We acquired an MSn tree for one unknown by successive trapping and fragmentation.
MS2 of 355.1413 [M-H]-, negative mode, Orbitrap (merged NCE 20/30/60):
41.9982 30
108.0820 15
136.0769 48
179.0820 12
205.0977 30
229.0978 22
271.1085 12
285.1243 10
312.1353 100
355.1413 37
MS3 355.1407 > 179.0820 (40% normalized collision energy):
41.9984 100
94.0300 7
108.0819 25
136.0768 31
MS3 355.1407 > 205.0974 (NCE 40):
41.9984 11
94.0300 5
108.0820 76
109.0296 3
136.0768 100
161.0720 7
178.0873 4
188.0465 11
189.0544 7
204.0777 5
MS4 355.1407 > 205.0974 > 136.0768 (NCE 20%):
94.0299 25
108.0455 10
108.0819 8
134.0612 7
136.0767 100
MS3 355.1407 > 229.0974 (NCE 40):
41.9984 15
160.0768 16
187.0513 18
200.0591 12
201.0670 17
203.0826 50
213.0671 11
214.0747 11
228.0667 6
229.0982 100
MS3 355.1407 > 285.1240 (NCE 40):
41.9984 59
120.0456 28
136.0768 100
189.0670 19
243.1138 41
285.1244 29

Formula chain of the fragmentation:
C18H19N4O4- -(C9H8N2O2)-> C9H11N2O2-
C18H19N4O4- -(C7H6N2O2)-> C11H13N2O2- -(C3H3NO)-> C8H10NO-
C18H19N4O4- -(C5H6N2O2)-> C13H13N2O2-
Question: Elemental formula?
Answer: C18H20N4O4
Question: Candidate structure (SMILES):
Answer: CC(C)c1cc(C(=O)N2CC3CC2C3c2ocnc2C(N)=O)cc(=O)[nH]1
